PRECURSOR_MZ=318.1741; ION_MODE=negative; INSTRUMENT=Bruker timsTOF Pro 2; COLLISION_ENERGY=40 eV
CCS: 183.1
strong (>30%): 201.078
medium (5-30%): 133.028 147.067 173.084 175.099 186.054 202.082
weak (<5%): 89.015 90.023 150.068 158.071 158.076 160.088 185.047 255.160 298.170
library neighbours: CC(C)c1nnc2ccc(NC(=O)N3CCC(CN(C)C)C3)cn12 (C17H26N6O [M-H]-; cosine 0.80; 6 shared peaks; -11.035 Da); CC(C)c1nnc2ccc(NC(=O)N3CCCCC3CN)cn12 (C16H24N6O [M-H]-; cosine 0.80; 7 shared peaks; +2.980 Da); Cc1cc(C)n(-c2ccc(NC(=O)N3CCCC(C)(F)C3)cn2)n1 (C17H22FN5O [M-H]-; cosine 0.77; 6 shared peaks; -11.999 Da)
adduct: [M-H]-
formula: C16H22FN5O
fragments: 201.078 C10H9N4O-; 175.099 C9H11N4-; 173.084 C9H9N4-
groups: urea; pyridine; piperidine
name: 3-fluoro-3-methyl-N-[3-(propan-2-yl)-[1,2,4]triazolo[4,3-a]pyridin-6-yl]piperidine-1-carboxamide
smiles: CC(C)c1nnc2ccc(NC(=O)N3CCCC(C)(F)C3)cn12
